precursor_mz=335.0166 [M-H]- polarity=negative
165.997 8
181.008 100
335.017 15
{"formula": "C14H12N2O4S2", "fragments": "181.008 C7H5N2O2S-; 165.997 C7H4NO2S-", "groups": "carboxylic acid; nitrile; sulfonamide; benzene ring; thiophene", "smiles": "N#Cc1cccc(S(=O)(=O)NC(CC(=O)O)c2ccsc2)c1", "instrument": "Orbitrap ID-X", "collision_energy": "NCE 20"}
